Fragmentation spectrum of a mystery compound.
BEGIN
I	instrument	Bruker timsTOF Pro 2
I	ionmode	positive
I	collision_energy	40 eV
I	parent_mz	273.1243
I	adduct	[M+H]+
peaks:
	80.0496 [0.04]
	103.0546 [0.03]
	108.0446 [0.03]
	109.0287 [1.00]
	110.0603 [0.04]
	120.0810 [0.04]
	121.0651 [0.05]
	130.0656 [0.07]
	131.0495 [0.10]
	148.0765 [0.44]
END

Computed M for [M+H]+: 273.1243 - 1.0073 = 272.1170
The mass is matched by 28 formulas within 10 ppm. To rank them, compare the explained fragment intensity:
C15H16N2O3 +3.4 ppm, 100%
C9H17N6O2P +7.2 ppm, 100%
C12H17FN2O4 -0.8 ppm, 91%
Tie-break: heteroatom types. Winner C15H16N2O3 (+3.4 ppm, RDBE 9); runner-up C9H17N6O2P needs more element kinds.
Fragment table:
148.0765 C9H10NO+, loss of C6H7NO2
131.0495 C9H7O+, loss of C6H10N2O2
130.0656 C9H8N+, loss of C6H9NO3
121.0651 C8H9O+, loss of C7H8N2O2
120.0810 C8H10N+, loss of C7H7NO3
110.0603 C6H8NO+, loss of C9H9NO2
109.0287 C6H5O2+, loss of C9H12N2O
108.0446 C6H6NO+, loss of C9H11NO2
80.0496 C5H6N+, loss of C10H11NO3
The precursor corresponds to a C15H16N2O3 species with structure Cc1occc1C(=O)NC1CCOC1c1cccnc1.
